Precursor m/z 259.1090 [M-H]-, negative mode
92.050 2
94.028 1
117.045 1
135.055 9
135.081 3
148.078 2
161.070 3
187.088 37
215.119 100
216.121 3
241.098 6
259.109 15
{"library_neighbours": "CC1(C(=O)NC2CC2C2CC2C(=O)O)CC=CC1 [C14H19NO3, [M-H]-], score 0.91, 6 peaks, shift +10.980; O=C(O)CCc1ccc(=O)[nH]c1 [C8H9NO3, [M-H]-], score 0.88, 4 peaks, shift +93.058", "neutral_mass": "260.1161", "formula": "C14H16N2O3", "fragments": "215.119 C13H15N2O-, 187.088 C11H11N2O-, 135.055 C7H7N2O-", "smiles": "Cc1ccnc(C(=O)NC2CC2C2CC2C(=O)O)c1", "instrument": "Bruker timsTOF Pro 2", "collision_energy": "20/40 eV combined", "ccs": "160.6"}
